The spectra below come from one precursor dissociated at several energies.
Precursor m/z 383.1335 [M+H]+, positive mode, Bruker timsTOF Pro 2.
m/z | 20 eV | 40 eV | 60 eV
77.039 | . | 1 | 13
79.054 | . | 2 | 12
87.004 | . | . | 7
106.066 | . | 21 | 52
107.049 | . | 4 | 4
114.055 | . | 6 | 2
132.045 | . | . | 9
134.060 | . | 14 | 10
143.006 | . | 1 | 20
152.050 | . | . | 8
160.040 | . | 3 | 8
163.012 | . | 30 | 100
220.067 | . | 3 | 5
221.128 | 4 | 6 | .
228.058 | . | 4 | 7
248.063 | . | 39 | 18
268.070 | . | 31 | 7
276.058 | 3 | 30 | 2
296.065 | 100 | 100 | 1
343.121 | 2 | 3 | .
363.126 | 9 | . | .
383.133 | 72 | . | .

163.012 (C5H2F3N2O+) becomes the base peak at high energy, while 296.065 (C13H9F3N3O2+) holds that role at low energy.
- Formula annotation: C17H17F3N4O3
- Inferred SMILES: Cc1ccc(NC(=O)c2[nH]ncc2C(F)(F)F)cc1C(=O)N1CCOCC1
